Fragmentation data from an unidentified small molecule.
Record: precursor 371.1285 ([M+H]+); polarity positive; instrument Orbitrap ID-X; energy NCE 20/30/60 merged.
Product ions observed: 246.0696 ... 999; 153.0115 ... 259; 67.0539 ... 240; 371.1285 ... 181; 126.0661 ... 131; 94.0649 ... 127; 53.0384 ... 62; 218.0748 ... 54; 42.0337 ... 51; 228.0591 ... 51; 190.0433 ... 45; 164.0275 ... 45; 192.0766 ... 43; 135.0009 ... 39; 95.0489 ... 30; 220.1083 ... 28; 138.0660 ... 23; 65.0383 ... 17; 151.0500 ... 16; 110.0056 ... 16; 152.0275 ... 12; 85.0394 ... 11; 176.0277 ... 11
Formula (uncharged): C17H18N6O2S
Which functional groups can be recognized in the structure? amide, methoxy, aniline nitrogen, piperidine, thiophene, pyrimidine
Proposed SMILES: c1nc(NC(=O)C2CCCN(c3ncnc4sccc34)C2)cc(OC)n1
